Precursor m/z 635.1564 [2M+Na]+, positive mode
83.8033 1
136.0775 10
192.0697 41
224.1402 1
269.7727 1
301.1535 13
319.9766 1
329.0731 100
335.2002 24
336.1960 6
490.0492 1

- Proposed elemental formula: C15H15FN2O2S
- Key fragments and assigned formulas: 329.0731 C15H15FN2NaO2S+
- In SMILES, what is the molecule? Cc1nc(CC(=O)NC2(c3ccccc3F)COC2)cs1
- Name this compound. N-[3-(2-fluorophenyl)oxetan-3-yl]-2-(2-methyl-1,3-thiazol-4-yl)acetamide
- MS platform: Bruker timsTOF Pro 2
- CE: 40 eV
- CCS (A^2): 251.8
